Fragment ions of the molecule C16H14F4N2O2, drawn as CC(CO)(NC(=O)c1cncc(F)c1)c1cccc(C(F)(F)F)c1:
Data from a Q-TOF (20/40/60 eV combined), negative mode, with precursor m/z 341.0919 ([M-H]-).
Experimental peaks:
(76.020 5) = C5H2N-,
(96.026 31),
(145.027 16) = C7H4F3-,
(199.025 3),
(214.049 5),
(296.058 4) = C14H8F4N2O-,
(311.082 100) = C15H11F4N2O-,
(341.092 4) = C16H13F4N2O2-
CCS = 173.7
